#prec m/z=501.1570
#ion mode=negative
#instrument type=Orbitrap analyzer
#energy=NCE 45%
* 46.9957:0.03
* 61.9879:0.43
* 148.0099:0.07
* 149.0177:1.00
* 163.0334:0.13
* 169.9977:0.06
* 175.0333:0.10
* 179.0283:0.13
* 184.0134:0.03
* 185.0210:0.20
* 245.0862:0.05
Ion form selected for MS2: [M-H]-
Candidate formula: C23H30N6OS3
Identify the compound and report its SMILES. CSc1cc(C)nc(SC)c1NC(=O)CN1CCN(CCSc2nc3ccccc3[nH]2)CC1
